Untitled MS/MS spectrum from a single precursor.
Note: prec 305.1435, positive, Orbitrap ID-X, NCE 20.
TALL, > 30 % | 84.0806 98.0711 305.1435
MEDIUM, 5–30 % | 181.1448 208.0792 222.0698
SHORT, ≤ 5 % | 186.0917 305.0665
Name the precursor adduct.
[M+H]+
What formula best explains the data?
C15H20N4OS
Anyone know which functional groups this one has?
amide, piperidine, thiophene
Propose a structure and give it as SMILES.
CCn1cnnc1C1CCCCN1C(=O)Cc1ccsc1
Molecule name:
1-[2-(4-ETHYL-4H-1,2,4-TRIAZOL-3-YL)PIPERIDIN-1-YL]-2-(THIOPHEN-3-YL)ETHAN-1-ONE
